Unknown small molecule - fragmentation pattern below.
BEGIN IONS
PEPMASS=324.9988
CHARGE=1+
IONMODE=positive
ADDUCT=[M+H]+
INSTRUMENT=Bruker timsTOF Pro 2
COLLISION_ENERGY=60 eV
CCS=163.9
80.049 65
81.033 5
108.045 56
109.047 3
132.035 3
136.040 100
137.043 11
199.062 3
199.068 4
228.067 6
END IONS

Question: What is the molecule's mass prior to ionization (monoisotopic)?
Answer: 323.9910
Question: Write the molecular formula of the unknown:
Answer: C13H10BrFN2O2
Question: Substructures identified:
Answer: amide; benzene ring; pyridine; aryl fluoride; aryl bromide
Question: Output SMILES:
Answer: Cc1ccc(C(=O)Nc2ccc(F)c(Br)c2)c(=O)[nH]1
